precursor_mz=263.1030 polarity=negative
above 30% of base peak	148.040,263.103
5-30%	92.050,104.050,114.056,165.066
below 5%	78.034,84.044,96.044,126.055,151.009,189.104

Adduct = [M-H]-
Formula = C13H16N2O4
Fragments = 148.040 C8H6NO2-; 104.050 C7H6N-; 92.050 C6H6N-
Smiles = O=C(NC(Cc1ccncc1)C(=O)O)C1CCOC1
Instrument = Bruker timsTOF Pro 2
Collision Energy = 20 eV
Ccs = 172.0
